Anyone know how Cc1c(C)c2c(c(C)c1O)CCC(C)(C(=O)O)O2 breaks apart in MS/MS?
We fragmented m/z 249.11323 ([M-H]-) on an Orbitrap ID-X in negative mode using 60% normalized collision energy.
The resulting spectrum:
Masse 44.99776 Int. 45 [CHO2-], Masse 85.02904 Int. 61 [C4H5O2-], Masse 135.08081 Int. 12 [C9H11O-], Masse 149.06027 Int. 36 [C9H9O2-], Masse 150.06838 Int. 13 [C9H10O2-], Masse 160.05209 Int. 12 [C10H8O2-], Masse 163.07606 Int. 100 [C10H11O2-], Masse 174.06819 Int. 10 [C11H10O2-], Masse 175.07614 Int. 22 [C11H11O2-], Masse 176.08351 Int. 42 [C11H12O2-], Masse 190.09972 Int. 18 [C12H14O2-], Masse 204.11461 Int. 18 [C13H16O2-]
